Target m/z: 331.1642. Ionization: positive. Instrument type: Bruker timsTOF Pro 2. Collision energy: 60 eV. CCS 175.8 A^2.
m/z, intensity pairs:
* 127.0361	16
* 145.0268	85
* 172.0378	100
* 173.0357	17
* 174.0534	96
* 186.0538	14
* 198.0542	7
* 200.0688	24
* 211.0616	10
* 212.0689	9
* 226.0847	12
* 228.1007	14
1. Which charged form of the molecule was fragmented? [M+H-H2O]+
2. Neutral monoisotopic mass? 348.1685
3. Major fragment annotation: 228.1007 C14H14NO2+; 200.0688 C12H10NO2+; 186.0538 C11H8NO2+; 174.0534 C10H8NO2+; 172.0378 C10H6NO2+
4. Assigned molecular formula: C18H24N2O5
5. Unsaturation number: 8
6. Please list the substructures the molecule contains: carboxylic acid, amide, methoxy, benzene ring
7. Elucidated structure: COC(C)(C(=O)O)C(=O)Nc1ccc(C(=O)NC2CCCCC2)cc1
